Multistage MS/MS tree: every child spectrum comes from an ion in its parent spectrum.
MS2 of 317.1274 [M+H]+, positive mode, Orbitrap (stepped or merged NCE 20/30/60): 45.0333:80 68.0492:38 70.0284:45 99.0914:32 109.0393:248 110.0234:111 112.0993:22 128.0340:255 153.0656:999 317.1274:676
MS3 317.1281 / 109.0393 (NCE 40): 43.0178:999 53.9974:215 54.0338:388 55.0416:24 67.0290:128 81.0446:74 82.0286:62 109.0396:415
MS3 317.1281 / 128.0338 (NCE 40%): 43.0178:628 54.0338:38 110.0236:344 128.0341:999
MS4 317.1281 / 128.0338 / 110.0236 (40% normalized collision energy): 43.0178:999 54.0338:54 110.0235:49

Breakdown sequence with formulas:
C12H21N4O4S+, minus C7H16N2O3S gives C5H5N2O+
What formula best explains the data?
C12H20N4O4S
Best-matching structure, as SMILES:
Cc1cc(C(=O)NCCN2CCN(S(C)(=O)=O)CC2)no1
